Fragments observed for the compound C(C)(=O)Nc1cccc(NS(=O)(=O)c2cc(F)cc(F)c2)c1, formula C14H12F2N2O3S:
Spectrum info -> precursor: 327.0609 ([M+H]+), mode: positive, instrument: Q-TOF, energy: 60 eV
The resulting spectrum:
m/z            intensity (%)
80.0497        100
81.0574        48
108.0689       33
107.0609       8
94.0655        6
122.0605       4
92.0500        3
91.0425        3
CCS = 170.9
